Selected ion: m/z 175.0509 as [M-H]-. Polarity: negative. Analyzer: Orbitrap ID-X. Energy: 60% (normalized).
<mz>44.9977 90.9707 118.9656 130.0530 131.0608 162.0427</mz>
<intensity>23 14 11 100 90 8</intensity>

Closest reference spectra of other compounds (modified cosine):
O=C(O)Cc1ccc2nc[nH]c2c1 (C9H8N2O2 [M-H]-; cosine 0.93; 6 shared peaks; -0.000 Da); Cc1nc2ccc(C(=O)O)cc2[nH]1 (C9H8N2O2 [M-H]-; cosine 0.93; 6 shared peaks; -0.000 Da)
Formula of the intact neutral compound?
C9H8N2O2
NEUTRAL_LOSSES:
CO2 (carbon dioxide) to 131.0608
What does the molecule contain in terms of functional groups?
carboxylic acid; benzene ring; imidazole
Annotated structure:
[nH]1c(C)nc2c(C(=O)O)cccc12
